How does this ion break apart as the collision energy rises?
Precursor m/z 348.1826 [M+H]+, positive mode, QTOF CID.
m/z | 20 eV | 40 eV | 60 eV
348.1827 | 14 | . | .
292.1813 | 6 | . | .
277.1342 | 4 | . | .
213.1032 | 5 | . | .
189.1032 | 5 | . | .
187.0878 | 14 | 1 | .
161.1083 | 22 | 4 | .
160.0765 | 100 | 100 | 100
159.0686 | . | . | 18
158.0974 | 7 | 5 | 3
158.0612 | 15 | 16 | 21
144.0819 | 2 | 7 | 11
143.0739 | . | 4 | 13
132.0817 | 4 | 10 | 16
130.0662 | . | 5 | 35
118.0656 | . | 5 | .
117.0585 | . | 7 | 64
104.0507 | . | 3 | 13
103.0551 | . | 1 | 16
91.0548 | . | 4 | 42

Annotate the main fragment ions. 187.0878 C11H11N2O+; 161.1083 C10H13N2+; 160.0765 C10H10NO+; 159.0686 C8H7N4+; 158.0612 C10H8NO+; 144.0819 C10H10N+; 143.0739 C10H9N+; 132.0817 C9H10N+. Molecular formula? C20H21N5O. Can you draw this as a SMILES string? Cc1ccc(-n2cc(C(=O)N3CCN(c4ccccc4)CC3)nn2)cc1. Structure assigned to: 1-[1-(4-methylphenyl)-1H-1,2,3-triazole-4-carbonyl]-4-phenylpiperazine.
